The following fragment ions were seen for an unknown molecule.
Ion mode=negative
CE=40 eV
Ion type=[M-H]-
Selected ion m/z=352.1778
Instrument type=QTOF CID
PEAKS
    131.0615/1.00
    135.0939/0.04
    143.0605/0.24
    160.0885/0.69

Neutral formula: C19H23N5O2
Substructures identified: amide; benzene ring; imidazole; pyrazole
SMILES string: Cn1nccc1C1OCCCC1C(=O)NCCc1nc2ccccc2[nH]1
